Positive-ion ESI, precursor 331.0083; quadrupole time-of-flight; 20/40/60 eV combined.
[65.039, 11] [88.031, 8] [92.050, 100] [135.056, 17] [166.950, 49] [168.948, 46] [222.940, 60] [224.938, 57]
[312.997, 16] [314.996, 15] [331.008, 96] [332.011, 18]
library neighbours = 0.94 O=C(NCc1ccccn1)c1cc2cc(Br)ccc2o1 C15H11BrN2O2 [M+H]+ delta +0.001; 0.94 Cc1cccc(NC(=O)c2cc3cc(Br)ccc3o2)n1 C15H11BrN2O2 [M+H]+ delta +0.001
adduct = [M+H]+
formula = C15H11BrN2O2
neutral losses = H2O (water) to 312.997
groups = amide, benzene ring, pyridine, furan, aryl bromide
smiles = Cc1cccc(NC(=O)c2cc3cccc(Br)c3o2)n1
